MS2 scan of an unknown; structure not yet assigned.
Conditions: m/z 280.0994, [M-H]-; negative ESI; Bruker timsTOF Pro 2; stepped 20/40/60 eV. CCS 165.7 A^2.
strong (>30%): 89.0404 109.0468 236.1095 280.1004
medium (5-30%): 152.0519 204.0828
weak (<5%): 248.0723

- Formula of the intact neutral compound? C14H16FNO4
- Substructures: carboxylic acid, amide, methoxy, benzene ring, pyrrolidine, aryl fluoride
- Best-matching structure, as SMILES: COC1(C(=O)O)CCN(C(=O)c2cccc(F)c2C)C1
- Which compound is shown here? 1-(3-fluoro-2-methylbenzoyl)-3-methoxypyrrolidine-3-carboxylic acid
